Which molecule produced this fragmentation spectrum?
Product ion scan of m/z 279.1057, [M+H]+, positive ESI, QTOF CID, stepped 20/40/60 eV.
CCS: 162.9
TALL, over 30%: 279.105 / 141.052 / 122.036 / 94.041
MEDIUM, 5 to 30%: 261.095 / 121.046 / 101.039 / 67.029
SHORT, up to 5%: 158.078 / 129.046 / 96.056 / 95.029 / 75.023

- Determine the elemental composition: C13H12F2N4O
- Identify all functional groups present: amide; aniline nitrogen; benzene ring; aryl fluoride
- Identify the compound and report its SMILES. Nc1nccnc1C(=O)NCCc1c(F)cccc1F
